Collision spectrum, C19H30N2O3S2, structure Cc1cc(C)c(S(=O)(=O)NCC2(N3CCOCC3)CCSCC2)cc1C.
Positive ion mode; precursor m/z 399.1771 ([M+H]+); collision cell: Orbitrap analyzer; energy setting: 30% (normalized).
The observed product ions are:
HIGH: 88.0755,113.0418 | MID: 137.0960,147.0915,183.0474,312.1085,399.1766 | LOW: 79.0541,119.0856,128.0527,172.0791
